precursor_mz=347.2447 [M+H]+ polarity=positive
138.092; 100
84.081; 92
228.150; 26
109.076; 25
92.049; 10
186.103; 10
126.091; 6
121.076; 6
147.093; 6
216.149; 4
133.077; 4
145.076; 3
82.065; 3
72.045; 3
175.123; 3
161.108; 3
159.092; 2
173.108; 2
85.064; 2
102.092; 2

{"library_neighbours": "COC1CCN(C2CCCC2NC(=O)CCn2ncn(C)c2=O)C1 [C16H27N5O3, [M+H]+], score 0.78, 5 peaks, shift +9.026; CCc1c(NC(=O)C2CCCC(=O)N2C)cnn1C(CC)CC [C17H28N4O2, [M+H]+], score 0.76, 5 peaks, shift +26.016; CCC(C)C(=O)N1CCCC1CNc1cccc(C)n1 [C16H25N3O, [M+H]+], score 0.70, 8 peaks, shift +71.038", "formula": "C19H30N4O2", "fragments": "228.150 C14H18N3+; 138.092 C8H12NO+; 84.081 C5H10N+", "smiles": "Cc1cccc(NCC2CCCN2C(=O)CCNC(=O)C(C)(C)C)n1", "instrument": "Bruker timsTOF Pro 2", "collision_energy": "60 eV", "ccs": "181.4"}
